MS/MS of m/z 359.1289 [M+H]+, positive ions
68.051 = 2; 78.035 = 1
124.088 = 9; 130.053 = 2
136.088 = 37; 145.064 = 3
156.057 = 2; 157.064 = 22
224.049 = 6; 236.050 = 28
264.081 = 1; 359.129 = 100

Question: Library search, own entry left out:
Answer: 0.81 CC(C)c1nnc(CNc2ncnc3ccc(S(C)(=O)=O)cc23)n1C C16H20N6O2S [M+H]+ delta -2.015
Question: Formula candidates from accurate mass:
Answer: C16H18N6O2S (+1.2 ppm), C13H19FN6O3S (-2.0 ppm), C15H19F5O4 (+3.6 ppm); 98 CHNOPSFCl formulas within 10 ppm
Question: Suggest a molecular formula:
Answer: C16H18N6O2S
Question: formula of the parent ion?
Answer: C16H19N6O2S+
Question: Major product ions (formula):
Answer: 236.050 C10H10N3O2S+; 224.049 C9H10N3O2S+; 136.088 C7H10N3+; 124.088 C6H10N3+
Question: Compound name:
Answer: N-[(4-cyclopropyl-5-methyl-4H-1,2,4-triazol-3-yl)methyl]-6-methanesulfonylquinazolin-4-amine
Question: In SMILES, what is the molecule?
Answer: Cc1nnc(CNc2ncnc3ccc(S(C)(=O)=O)cc23)n1C1CC1
Question: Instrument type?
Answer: Bruker timsTOF Pro 2
Question: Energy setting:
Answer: 20/40/60 eV combined
Question: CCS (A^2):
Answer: 190.4
